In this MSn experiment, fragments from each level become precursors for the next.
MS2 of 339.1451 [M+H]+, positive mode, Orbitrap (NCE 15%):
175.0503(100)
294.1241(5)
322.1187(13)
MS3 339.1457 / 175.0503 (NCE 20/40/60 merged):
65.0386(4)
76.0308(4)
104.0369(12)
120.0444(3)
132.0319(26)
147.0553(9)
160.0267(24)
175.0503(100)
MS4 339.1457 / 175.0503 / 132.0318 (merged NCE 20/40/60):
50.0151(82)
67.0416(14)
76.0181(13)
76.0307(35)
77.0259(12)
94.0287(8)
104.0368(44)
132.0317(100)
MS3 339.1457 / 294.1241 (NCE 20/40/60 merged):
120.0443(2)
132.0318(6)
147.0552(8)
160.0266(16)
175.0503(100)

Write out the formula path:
C18H19N4O3+, minus C9H12N2O gives C9H7N2O2+, minus C2H3O gives C7H4N2O+
C18H19N4O3+, minus CH3NO gives C17H16N3O2+
Formula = C18H18N4O3
Smiles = COc1ccn2ncc(C(=O)NC(Cc3ccccc3)C(N)=O)c2c1
